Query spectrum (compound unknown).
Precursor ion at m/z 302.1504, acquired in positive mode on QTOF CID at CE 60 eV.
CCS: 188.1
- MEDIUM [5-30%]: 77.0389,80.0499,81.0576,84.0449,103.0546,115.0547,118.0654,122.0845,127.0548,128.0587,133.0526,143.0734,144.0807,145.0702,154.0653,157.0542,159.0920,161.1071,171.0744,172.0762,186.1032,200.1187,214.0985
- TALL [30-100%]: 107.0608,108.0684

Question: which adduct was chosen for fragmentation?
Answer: [M+H]+
Question: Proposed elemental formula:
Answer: C16H19N3O3
Question: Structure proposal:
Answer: n1c(C)cc(C(=O)Nc2cc(C)cc(OCCO)c2)nc1C
